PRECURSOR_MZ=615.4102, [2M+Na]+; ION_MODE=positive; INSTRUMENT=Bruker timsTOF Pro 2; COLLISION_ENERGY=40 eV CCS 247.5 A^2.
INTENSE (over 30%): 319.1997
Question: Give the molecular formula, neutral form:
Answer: C16H28N2O3
